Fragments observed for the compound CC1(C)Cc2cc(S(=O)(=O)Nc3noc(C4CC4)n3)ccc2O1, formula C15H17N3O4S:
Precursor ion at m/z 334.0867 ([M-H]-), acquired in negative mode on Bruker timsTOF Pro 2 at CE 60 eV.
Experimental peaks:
Mass: 63.9622 91.0187 103.9685 132.0327 146.0734 147.0816 148.0520 162.0694 163.0760 172.0789 195.9950 211.0432 221.0034 251.0474
Abundance: 15.7 2.6 7.9 5.3 37.1 100.0 8.5 6.6 7.2 5.0 3.3 34.4 3.9 5.9
CCS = 184.1
